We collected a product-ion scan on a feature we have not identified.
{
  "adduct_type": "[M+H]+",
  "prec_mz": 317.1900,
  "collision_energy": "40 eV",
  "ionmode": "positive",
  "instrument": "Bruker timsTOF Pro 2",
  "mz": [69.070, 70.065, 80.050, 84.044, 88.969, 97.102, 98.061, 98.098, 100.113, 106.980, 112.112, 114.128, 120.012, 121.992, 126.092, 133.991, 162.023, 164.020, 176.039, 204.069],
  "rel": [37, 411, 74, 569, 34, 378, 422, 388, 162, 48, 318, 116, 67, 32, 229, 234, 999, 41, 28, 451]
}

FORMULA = C15H28N2O3S
NAME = N-cyclopropyl-2-[(4-methylcyclohexyl)sulfamoyl]-N-(propan-2-yl)acetamide
SMILES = CC1CCC(NS(=O)(=O)CC(=O)N(C(C)C)C2CC2)CC1
